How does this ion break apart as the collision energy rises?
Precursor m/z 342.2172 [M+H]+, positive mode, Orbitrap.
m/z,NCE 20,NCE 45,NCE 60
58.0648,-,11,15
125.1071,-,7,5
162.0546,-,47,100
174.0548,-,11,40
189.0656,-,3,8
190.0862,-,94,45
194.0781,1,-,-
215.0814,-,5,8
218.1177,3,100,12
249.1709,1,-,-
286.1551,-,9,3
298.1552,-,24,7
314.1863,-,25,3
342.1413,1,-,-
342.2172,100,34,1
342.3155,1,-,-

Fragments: 314.1863 C18H24N3O2+, 298.1552 C17H20N3O2+, 218.1177 C13H16NO2+, 190.0862 C11H12NO2+, 58.0648 C3H8N+
Formula: C20H27N3O2
Smiles: CCOc1cc2nccc(N3CC4CN(C)CC4C3)c2cc1OCC
